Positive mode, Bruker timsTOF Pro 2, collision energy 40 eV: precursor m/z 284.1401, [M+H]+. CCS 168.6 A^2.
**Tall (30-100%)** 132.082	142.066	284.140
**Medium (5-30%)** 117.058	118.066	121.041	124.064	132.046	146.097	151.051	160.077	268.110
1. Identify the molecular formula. C16H17N3O2
2. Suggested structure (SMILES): CC1CN(C(=O)c2cnc3n2CCOC3)c2ccccc21
3. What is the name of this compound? 1-{5H,6H,8H-imidazo[2,1-c][1,4]oxazine-3-carbonyl}-3-methyl-2,3-dihydro-1H-indole
